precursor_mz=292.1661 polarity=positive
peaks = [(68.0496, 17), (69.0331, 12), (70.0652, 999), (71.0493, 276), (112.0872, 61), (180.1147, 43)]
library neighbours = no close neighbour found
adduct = [M+H]+
neutral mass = 291.1583
formula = C15H21N3O3
diagnostic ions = 70.0652 = pyrrolinium (proline/pyrrolidine immonium)
groups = amide; pyrrolidine
smiles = O=C(CC1CCCO1)N1CCCC1c1noc(C2CC2)n1
instrument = Bruker timsTOF Pro 2
collision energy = 40 eV
ccs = 167.9
